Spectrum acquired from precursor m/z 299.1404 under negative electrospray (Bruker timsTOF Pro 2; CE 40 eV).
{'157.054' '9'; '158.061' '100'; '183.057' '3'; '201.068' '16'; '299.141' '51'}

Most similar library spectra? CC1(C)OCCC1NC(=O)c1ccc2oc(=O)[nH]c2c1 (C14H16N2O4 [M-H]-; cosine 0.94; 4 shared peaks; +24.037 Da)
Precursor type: [M-H]-
Assigned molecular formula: C17H20N2O3
Can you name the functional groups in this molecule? amide; benzene ring; pyridine
Compound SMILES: Cc1cccc2c(O)c(C(=O)NC3CCCOCC3)cnc12
